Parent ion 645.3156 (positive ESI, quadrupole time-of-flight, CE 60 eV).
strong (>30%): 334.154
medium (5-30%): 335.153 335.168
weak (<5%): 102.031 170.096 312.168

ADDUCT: [2M+Na]+
FORMULA: C18H21N3O2
SMILES: c1cccc(C2CCCN2C(=O)Nc2cc(C)cnc2OC)c1
